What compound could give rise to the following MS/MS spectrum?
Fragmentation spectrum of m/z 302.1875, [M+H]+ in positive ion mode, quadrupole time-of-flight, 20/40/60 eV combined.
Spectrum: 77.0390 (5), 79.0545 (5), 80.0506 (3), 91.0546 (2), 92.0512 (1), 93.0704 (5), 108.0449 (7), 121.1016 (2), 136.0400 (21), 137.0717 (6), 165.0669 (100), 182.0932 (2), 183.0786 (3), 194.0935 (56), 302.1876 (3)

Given [M+H]+, one obtains M = 302.1875 - 1.0073 = 301.1802 Da.
Tolerance 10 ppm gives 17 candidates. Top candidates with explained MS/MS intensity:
C14H24FN3O3 +0.2 ppm, 17%
C10H23N9S +1.7 ppm, 80%
C9H25ClFN7O +3.0 ppm, 74%
C8H25FN7O2P +3.6 ppm, 29%
C17H23N3O2 +4.0 ppm, 97%
Most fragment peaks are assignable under C17H23N3O2, so it is kept (+4.0 ppm, RDBE 8).
Peak-by-peak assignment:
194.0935 C9H12N3O2+, loss of C8H12
165.0669 C8H9N2O2+, loss of C9H15N
137.0717 C7H9N2O+, loss of C10H15NO
136.0400 C7H6NO2+, loss of C10H18N2
108.0449 C6H6NO+, loss of C11H18N2O
Annotation: Cc1nn(C)c(=O)c(C(=O)N2CC(C3CC3)C2C2CC2)c1C, C17H23N3O2
